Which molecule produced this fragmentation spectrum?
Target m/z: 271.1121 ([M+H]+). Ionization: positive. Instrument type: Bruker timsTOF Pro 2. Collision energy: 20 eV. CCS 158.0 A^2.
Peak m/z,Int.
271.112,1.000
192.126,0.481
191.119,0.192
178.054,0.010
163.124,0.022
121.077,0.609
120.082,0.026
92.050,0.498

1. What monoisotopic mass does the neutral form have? 270.1038
2. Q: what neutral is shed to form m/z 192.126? CH3O2S
3. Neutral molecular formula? C12H18N2O3S
4. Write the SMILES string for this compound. CN(Cc1cccnc1)C(=O)C(C)(C)S(C)(=O)=O
5. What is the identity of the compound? 2-methanesulfonyl-N,2-dimethyl-N-[(pyridin-3-yl)methyl]propanamide
